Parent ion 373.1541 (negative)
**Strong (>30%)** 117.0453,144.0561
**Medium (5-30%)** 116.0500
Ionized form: [M+Cl]-. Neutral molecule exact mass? 338.1855. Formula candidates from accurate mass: C18H30N2S2 (-1.0 ppm), C18H22N6O (-2.4 ppm), C15H31O6P (-3.3 ppm); 19 CHNOPSFCl formulas within 5 ppm. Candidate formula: C18H22N6O. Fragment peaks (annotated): 144.0561 C8H6N3-; 117.0453 C7H5N2-. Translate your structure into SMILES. Cn1nc(C(C)C)cc1C(=O)NCCn1cc(-c2ccccc2)nn1. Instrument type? Orbitrap ID-X. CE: 60% (normalized).
